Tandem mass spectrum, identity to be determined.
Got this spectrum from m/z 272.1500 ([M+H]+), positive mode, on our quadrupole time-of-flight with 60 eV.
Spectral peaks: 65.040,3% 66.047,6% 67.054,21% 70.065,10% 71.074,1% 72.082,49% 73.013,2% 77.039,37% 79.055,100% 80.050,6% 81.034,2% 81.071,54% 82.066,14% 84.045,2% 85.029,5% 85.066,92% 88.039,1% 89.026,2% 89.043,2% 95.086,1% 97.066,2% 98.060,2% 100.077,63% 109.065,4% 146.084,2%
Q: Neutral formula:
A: C13H21NO5
Q: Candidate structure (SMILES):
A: CC1CN(C(=O)CC2CCCCO2)CC(C(=O)O)O1
